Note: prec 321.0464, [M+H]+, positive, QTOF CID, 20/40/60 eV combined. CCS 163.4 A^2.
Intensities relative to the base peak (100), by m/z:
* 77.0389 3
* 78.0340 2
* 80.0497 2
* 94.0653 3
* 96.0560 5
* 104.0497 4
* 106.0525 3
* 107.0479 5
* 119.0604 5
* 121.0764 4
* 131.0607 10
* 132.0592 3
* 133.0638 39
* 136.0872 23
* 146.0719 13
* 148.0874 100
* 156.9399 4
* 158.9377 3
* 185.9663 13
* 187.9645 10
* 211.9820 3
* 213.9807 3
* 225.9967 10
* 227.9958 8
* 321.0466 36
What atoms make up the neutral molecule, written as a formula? C12H13BrN6. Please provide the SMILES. Brc1cnc(N2CCCC2c2ccc(N)nn2)nc1.
